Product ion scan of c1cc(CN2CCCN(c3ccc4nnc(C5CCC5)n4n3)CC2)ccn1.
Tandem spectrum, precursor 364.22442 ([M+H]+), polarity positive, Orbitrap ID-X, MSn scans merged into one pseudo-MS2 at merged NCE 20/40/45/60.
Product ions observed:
79.02895 3
80.04932 12
92.04932 3
106.06500 2
121.07591 2
133.07586 6
147.06642 8
147.09152 2
174.07750 4
188.09306 7
202.10877 5
214.10878 10
241.14485 3
336.19289 16
364.22396 100
